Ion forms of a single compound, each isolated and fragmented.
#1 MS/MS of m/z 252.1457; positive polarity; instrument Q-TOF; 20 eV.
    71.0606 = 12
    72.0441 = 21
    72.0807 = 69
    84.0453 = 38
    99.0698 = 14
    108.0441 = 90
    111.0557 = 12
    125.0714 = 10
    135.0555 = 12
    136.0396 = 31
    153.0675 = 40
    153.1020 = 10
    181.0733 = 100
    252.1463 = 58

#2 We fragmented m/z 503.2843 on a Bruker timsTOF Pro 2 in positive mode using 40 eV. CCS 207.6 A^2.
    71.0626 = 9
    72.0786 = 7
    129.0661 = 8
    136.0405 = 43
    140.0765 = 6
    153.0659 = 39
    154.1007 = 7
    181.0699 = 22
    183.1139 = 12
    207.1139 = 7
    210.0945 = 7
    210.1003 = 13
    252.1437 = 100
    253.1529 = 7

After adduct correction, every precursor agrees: 251.1384 from 252.1457 as [M+H]+, 251.1385 from 503.2843 as [2M+H]+.
Suggest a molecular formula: C11H17N5O2
Can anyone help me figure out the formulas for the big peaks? from the [M+H]+ precursor, 181.0733 C7H9N4O2+; 153.0675 C7H9N2O2+; 108.0441 C6H6NO+; 84.0453 C4H6NO+; 72.0807 C4H10N+
Molecular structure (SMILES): CC(C)N1CC(C(=O)NCc2c[nH]nn2)CC1=O
